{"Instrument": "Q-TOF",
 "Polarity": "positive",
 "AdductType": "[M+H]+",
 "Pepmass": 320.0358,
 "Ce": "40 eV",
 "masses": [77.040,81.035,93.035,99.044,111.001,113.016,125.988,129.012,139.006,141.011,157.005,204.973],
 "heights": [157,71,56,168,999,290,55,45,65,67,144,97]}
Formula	C12H14ClNO5S
Smiles	COc1ccc(Cl)cc1S(=O)(=O)NC1CC(C(=O)O)C1
Name	3-(5-chloro-2-methoxybenzenesulfonamido)cyclobutane-1-carboxylic acid
